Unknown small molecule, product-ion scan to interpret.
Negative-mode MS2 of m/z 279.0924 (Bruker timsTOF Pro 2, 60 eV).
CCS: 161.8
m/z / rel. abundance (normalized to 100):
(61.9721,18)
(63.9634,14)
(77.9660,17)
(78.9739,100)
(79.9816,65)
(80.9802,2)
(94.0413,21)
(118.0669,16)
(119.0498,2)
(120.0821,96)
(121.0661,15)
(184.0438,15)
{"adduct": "[M-H]-", "formula": "C12H16N4O2S", "smiles": "Cc1ccc(S(=O)(=O)NC(C)c2nc[nH]n2)cc1C"}
